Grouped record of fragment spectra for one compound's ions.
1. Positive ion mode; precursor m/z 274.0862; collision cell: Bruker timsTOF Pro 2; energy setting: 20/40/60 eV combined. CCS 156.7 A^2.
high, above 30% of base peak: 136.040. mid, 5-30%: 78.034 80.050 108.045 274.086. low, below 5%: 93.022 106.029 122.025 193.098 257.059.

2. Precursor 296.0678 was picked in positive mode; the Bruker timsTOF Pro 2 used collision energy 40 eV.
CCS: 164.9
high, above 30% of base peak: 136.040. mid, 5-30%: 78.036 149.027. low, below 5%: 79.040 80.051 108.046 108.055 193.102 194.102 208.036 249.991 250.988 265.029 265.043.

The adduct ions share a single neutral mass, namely 273.0789 from 274.0862 as [M+H]+; 273.0786 from 296.0678 as [M+Na]+.
Deduce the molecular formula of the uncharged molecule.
C10H15N3O4S
Give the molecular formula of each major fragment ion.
from the [M+Na]+ precursor, 136.040 C7H6NO2+; 108.046 C3H10NOS+; 78.036 C2H8NS+
Connectivity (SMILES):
COc1ncccc1C(=O)NCC(C)S(N)(=O)=O
